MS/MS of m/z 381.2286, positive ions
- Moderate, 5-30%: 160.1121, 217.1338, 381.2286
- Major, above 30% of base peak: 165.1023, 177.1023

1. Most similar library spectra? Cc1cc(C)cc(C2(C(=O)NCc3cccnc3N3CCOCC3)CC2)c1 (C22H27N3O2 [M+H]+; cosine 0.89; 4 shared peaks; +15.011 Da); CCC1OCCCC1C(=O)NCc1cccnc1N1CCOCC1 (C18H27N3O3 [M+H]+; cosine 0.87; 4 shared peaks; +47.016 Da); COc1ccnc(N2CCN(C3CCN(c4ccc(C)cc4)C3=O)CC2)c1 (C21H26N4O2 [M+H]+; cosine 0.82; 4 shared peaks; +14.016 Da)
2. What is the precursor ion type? [M+H]+
3. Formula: C22H28N4O2
4. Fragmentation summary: 217.1338 C13H17N2O+, 177.1023 C10H13N2O+, 165.1023 C9H13N2O+, 160.1121 C11H14N+
5. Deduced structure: CN(C)c1ccc(C2(C(=O)NCc3cccnc3N3CCOCC3)CC2)cc1
6. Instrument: Orbitrap ID-X
7. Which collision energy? NCE 20%
